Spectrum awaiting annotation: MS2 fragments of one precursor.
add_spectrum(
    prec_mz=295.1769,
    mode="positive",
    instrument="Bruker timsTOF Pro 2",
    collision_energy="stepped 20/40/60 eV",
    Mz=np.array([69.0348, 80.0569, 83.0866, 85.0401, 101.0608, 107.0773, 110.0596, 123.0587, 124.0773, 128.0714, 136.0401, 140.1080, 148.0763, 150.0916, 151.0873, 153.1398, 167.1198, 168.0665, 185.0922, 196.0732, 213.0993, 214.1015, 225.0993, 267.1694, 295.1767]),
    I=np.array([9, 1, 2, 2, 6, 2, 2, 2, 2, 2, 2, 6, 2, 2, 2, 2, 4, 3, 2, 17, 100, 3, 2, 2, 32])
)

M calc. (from [M+H-CH3OH]+): 295.1769 + 31.0189 = 326.1958 Da
25 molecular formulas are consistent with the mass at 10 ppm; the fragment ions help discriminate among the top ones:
C15H26N4O4 +1.3 ppm, 95%
C10H27ClN8O2 +3.9 ppm, 89%
C9H27N8O3P +4.5 ppm, 93%
The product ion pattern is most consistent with C15H26N4O4 (mass error +1.3 ppm, RDBE 5).
How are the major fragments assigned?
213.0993 C8H13N4O3+, loss of C6H10
196.0732 C8H10N3O3+, loss of C6H13N
140.1080 C8H14NO+, loss of C6H9N3O2
101.0608 C5H9O2+, loss of C9H14N4O
69.0348 C4H5O+, loss of C10H18N4O2
These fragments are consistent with N-(2-ethyl-2-methoxybutyl)-1-[(3R,4S)-4-methoxyoxolan-3-yl]-1H-1,2,3-triazole-4-carboxamide, C15H26N4O4 (n1nn(C2COCC2OC)cc1C(=O)NCC(CC)(CC)OC).
